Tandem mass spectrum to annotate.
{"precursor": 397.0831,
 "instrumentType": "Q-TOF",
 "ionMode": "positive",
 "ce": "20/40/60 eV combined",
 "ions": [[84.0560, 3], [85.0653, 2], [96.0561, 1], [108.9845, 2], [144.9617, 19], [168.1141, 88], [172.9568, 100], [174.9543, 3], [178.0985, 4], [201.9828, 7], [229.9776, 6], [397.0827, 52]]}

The [M+H]+ assignment implies a neutral mass of 397.0831 - 1.0073 = 396.0758 Da.
10 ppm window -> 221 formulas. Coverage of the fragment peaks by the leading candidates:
C14H21ClN2O7S +0.1 ppm, 100%
C11H15F2N6O6P -0.1 ppm, 100%
C13H21N2O8PS +0.5 ppm, 100%
C17H18Cl2N4O3 +0.6 ppm, 100%
Candidate C17H18Cl2N4O3 preferred (+0.6 ppm, RDBE 10); candidates such as C14H21ClN2O7S achieve the same coverage only with more heteroatom kinds.
Fragment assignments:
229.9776 C9H6Cl2NO2+, loss of C8H13N3O
201.9828 C8H6Cl2NO+, loss of C9H13N3O2
172.9568 C7H3Cl2O+, loss of C10H16N4O2
168.1141 C8H14N3O+, loss of C9H5Cl2NO2
144.9617 C6H3Cl2+, loss of C11H16N4O3
Which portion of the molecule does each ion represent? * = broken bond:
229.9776 *C(=O)CNC(=O)c1ccc(Cl)c(Cl)c1
201.9828 *CNC(=O)c1ccc(Cl)c(Cl)c1
172.9568 *C(=O)c1ccc(Cl)c(Cl)c1
168.1141 *Nc1cnn(CC2CCCO2)c1
Formula C17H18Cl2N4O3 - structure O=C(CNC(=O)c1ccc(Cl)c(Cl)c1)Nc1cnn(CC2CCCO2)c1.
